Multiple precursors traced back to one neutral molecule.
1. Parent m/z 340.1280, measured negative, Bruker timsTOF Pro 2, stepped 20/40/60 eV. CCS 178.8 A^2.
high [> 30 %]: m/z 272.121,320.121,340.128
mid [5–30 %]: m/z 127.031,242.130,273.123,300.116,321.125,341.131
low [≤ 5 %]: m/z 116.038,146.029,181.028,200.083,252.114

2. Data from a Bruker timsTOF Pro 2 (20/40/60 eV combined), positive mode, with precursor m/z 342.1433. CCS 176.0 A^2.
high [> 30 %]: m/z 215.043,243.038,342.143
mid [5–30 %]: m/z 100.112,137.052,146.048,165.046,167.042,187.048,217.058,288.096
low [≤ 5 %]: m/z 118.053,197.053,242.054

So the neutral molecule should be 341.1353 from 340.1280 as [M-H]-, 341.1360 from 342.1433 as [M+H]+.
Formula: C16H18F3N3O2
Fragments: from the [M+H]+ precursor, 288.096 C12H13F3N3O2+, 243.038 C10H6F3N2O2+, 215.043 C9H6F3N2O+, 187.048 C8H6F3N2+, 167.042 C8H5F2N2+
Smiles: CCN(CC1CC1)C(=O)c1ccc2[nH]c(=O)n(CC(F)(F)F)c2c1
Name: N-(cyclopropylmethyl)-N-ethyl-2-oxo-3-(2,2,2-trifluoroethyl)-2,3-dihydro-1H-1,3-benzodiazole-5-carboxamide
